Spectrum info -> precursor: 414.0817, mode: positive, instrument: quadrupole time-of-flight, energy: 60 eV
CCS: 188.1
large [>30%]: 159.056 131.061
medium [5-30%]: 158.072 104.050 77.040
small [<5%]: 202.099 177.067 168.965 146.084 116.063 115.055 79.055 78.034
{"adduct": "[M+H]+", "neutral_mass": "413.0739", "formula": "C20H20BrN3O2", "groups": "amide, benzene ring, pyridine, morpholine, imidazole, aryl bromide", "smiles": "Cc1ccn2cc(C(=O)N3CCOC(c4ccc(Br)cc4)C3C)nc2c1", "name": "2-(4-bromophenyl)-3-methyl-4-{7-methylimidazo[1,2-a]pyridine-2-carbonyl}morpholine"}
